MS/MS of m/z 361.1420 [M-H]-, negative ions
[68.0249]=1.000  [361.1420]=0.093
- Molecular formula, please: C19H18N6O2
- Report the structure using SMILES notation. NC(=O)N1CCc2cc(NC(=O)c3ccccc3Cn3cncn3)ccc21
- Which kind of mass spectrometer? Orbitrap ID-X
- Which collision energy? 20% (normalized)
